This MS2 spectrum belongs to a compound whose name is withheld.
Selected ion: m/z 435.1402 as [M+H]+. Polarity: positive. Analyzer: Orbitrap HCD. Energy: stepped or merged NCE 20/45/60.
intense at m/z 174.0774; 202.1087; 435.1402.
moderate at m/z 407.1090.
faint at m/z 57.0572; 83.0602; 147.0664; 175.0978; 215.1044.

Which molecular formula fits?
C19H20F2N6O2S
Please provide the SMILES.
CN(C1CN(c2ccc3nnc(C4CCC4)n3n2)C1)S(=O)(=O)c1cc(F)cc(F)c1
